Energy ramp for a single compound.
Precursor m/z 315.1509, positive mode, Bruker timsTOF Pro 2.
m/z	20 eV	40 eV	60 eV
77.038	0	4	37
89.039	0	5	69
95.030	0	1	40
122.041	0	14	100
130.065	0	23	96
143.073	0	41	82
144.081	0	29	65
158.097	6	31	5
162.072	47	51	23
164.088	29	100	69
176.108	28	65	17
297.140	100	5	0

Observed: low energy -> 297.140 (C18H18FN2O+) base peak; high energy -> 122.041 (C7H5FN+) base peak.
Which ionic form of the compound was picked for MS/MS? [M+H]+
Label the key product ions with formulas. 297.140 C18H18FN2O+; 164.088 C10H11FN+; 162.072 C10H9FN+; 158.097 C11H12N+; 144.081 C10H10N+; 143.073 C10H9N+; 130.065 C9H8N+; 122.041 C7H5FN+
Write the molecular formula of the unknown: C18H19FN2O2
What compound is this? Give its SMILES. O=C1C(Nc2cccc(CO)c2)CCCN1c1ccccc1F
Identify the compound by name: 1-(2-fluorophenyl)-3-{[3-(hydroxymethyl)phenyl]amino}piperidin-2-one
